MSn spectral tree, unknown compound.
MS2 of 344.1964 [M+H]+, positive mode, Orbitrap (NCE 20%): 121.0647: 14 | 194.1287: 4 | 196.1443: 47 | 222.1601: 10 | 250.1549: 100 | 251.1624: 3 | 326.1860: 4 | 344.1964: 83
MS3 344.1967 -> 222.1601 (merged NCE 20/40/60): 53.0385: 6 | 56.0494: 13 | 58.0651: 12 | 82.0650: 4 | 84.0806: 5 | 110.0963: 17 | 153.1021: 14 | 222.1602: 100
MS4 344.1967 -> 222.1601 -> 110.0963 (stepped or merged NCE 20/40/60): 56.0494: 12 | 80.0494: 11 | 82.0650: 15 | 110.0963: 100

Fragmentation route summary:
C19H26N3O3+ -(C7H6O2)-> C12H20N3O+ -(C5H8N2O)-> C7H12N+
Question: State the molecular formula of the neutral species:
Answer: C19H25N3O3
Question: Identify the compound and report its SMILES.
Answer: CC(Oc1ccccc1)C(=O)N1CCC(c2nnc(C(C)C)o2)CC1
